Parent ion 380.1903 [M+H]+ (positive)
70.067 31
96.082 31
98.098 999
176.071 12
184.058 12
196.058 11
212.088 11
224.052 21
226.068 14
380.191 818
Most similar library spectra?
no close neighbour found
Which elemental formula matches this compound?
C18H23F2N5O2
Identify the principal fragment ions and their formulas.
98.098 C6H12N+; 96.082 C6H10N+; 70.067 C4H8N+
Top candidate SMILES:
Cc1c(C(=O)N(C)C2CCN(C)CC2)nnn1-c1ccc(OC(F)F)cc1
MS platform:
Bruker timsTOF Pro 2
CE:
stepped 20/40/60 eV
Collision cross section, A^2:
197.0
